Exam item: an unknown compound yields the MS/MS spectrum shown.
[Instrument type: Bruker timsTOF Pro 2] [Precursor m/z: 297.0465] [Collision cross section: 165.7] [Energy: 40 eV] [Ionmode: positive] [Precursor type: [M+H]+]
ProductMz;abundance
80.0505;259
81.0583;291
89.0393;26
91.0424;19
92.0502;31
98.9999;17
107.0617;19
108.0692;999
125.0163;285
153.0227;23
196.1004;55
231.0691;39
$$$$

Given [M+H]+, one obtains M = 297.0465 - 1.0073 = 296.0392 Da.
Taking C13H13ClN2O2S from the 72 candidates at 10 ppm (+2.0 ppm error, RDBE 8).
Peak-by-peak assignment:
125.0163 C5H5N2S+, loss of C8H9ClO2
108.0692 C6H8N2+, loss of C7H6ClO2S
92.0502 C6H6N+, loss of C7H8ClNO2S
80.0505 C5H6N+, loss of C8H8ClNO2S
Putative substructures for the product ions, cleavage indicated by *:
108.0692 *Nc1cccc(C)n1
92.0502 *c1cccc(C)n1
80.0505 *c1cccc(*)n1
Output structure Cc1cccc(NS(=O)(=O)c2ccc(Cl)c(C)c2)n1, formula C13H13ClN2O2S.
